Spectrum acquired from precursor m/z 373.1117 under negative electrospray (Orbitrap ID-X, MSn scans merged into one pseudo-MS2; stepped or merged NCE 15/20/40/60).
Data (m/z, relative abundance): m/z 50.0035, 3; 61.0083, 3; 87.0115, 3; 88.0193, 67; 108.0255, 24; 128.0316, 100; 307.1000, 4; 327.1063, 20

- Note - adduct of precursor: [M+HCOO]-
- What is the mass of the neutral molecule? 328.1136
- Assign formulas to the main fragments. 128.0316 C6H4F2N-, 108.0255 C6H3FN-, 88.0193 C6H2N-
- Peak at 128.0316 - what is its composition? C6H4F2N-
- Proposed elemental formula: C17H14F2N4O
- Give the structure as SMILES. Cn1ncc(NC(=O)Nc2ccc(F)cc2F)c1-c1ccccc1
